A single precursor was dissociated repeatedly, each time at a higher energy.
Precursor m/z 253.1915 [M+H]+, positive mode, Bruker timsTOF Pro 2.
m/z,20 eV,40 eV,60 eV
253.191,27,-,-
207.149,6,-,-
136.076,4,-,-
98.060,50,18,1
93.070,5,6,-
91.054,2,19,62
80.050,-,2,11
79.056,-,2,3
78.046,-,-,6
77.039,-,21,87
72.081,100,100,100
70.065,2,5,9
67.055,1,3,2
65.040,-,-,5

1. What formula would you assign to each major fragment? 98.060 C5H8NO+; 91.054 C7H7+; 80.050 C5H6N+; 77.039 C6H5+; 72.081 C4H10N+
2. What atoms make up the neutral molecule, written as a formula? C14H24N2O2
3. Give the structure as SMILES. CCOC1CC(NC(=O)N(C)C2CC2)C12CCC2
